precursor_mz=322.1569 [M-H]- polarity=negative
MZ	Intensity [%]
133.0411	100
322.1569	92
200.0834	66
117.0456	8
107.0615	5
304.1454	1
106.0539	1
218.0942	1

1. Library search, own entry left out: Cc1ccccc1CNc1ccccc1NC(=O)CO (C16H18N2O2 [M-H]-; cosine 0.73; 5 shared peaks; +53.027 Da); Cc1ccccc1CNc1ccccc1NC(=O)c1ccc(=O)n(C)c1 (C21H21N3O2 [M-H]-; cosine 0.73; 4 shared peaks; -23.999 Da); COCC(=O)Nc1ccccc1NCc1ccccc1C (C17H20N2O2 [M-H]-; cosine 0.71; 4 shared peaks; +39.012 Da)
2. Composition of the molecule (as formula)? C19H21N3O2
3. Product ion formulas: 200.0834 C11H10N3O-; 133.0411 C7H5N2O-; 117.0456 C7H5N2-; 107.0615 C6H7N2-
4. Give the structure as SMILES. c1(C)ccccc1CNc1ccccc1NC(=O)C1CCC(=O)N1
5. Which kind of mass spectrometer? Bruker timsTOF Pro 2
6. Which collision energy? 20/40/60 eV combined
7. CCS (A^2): 182.5
